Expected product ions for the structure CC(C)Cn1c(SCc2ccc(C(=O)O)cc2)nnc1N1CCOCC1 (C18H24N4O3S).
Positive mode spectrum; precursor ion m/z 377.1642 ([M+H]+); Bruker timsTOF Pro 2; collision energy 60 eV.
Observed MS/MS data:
abundant, 30-100%	107.0497 [C7H7O+] / 135.0446 [C8H7O2+] / 129.0233
less abundant, 5-30%	127.0078 / 128.0153 / 77.0389 [C6H5+] / 171.0341 / 129.0363 / 186.0578 / 155.0391 [C5H7N4S+] / 128.0283 / 143.0393
low abundance, 0-5%	185.0499 [C6H9N4OS+] / 142.0315 / 113.0714 / 79.0545 [C6H7+] / 141.0234 / 115.0205
